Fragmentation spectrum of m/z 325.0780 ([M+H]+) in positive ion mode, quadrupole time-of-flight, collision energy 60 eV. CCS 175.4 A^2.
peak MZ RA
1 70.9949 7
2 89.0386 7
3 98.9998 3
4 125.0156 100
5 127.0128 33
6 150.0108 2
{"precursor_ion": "C15H18ClN2O2S+", "formula": "C15H17ClN2O2S", "smiles": "C(NC(=O)COCC)c1csc(Cc2ccc(Cl)cc2)n1"}
